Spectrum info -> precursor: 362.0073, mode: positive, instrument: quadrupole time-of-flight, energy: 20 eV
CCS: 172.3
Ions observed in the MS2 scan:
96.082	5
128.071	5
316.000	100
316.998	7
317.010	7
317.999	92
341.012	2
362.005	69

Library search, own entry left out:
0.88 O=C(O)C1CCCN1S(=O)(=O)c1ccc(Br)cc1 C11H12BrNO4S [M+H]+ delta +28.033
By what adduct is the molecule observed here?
[M+H]+
What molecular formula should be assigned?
C13H16BrNO4S
Fragment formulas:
317.010 C12H16BrNO2S+, 316.000 C12H15BrNO2S+, 128.071 C6H10NO2+, 96.082 C6H10N+
Functional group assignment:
carboxylic acid, sulfone, tertiary amine, benzene ring, pyrrolidine, aryl bromide
Tentative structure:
C(CN1CCCC1C(=O)O)S(=O)(=O)c1cccc(Br)c1
